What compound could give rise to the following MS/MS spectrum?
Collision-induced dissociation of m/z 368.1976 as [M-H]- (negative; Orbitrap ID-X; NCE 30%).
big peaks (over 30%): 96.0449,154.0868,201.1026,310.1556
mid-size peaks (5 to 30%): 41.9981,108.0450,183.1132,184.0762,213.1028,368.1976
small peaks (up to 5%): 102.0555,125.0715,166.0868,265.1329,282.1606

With [M-H]- as the ion type, we get M = 368.1976 + 1.0073 = 369.2049.
Of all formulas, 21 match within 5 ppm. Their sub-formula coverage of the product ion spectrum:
C11H25F2N9O3 +0.1 ppm, 100%
C21H27N3O3 -1.0 ppm, 99%
C15H28N7O2P +1.8 ppm, 100%
C18H28FN3O4 -4.1 ppm, 93%
Tied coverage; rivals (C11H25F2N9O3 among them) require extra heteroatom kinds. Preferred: C21H27N3O3, -1.0 ppm, RDBE 10.
Taking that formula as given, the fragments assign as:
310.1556 C18H20N3O2-, loss of C3H6O
201.1026 C12H13N2O-, loss of C9H13NO2
183.1132 C9H15N2O2-, loss of C12H11NO
154.0868 C8H12NO2-, loss of C13H14N2O
108.0450 C6H6NO-, loss of C15H20N2O2
96.0449 C5H6NO-, loss of C16H20N2O2
41.9981 CNO-, loss of C20H26N2O2; cyanate
For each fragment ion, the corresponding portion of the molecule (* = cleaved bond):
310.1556 *C(=O)NC1(*)CCN(C(=O)Cc2c[nH]c3c(CC)cccc23)CC1
201.1026 *N(*)C(=O)Cc1c[nH]c2c(CC)cccc12
183.1132 *N1CCC2(CC1)NC(=O)C(CC)O2
So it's CCc1cccc2c(CC(=O)N3CCC4(CC3)NC(=O)C(CC)O4)c[nH]c12, which fits C21H27N3O3.
